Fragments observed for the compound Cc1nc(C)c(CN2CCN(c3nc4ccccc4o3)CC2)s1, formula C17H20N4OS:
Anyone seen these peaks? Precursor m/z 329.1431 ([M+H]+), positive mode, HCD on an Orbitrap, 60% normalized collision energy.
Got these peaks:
44.9791 51
85.0102 306
126.0367 999 C6H8NS+
161.0706 23 C9H9N2O+
204.1130 30 C11H14N3O+
